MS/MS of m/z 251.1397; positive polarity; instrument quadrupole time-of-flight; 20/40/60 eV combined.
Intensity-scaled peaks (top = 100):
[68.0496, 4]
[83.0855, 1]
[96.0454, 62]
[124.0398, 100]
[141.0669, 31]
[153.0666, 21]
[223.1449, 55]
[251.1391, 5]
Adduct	[M+H-H2O]+
Formula	C13H20N2O4
Name	2-{[(2,4-dimethyl-1,3-oxazol-5-yl)formamido]methyl}-2-ethylbutanoic acid
Smiles	CCC(CC)(CNC(=O)c1oc(C)nc1C)C(=O)O
